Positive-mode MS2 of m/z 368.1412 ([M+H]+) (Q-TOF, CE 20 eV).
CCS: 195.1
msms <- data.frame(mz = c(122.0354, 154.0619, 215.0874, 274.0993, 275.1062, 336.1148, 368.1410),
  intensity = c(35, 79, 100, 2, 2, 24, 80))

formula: C20H18FN3O3
smiles: COC(=O)c1ccc(NC(C)c2ccc(Oc3ccccc3)c(F)c2)nn1
